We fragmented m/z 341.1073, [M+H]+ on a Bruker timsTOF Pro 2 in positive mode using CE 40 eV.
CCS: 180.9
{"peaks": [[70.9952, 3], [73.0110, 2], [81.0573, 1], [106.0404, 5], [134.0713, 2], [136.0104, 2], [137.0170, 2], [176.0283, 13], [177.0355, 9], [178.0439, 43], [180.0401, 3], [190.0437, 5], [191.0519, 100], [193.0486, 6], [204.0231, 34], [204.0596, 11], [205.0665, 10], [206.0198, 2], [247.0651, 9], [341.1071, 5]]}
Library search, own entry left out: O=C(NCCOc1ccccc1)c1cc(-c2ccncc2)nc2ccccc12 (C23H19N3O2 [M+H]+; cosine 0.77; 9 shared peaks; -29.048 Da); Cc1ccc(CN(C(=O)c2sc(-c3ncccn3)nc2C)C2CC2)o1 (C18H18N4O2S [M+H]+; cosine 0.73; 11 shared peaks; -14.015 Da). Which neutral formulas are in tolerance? C10H21F4N2O2PS (+0.8 ppm), C17H16N4O2S (+1.8 ppm), C18H17N2O3P (+6.9 ppm); 90 CHNOPSFCl formulas within 10 ppm. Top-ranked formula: C17H16N4O2S. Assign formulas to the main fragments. 247.0651 C11H11N4OS+; 204.0231 C9H6N3OS+; 178.0439 C8H8N3S+; 176.0283 C8H6N3S+. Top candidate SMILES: c1ccnc(-c2nc(C)c(C(=O)NCCOc3ccccc3)s2)n1.
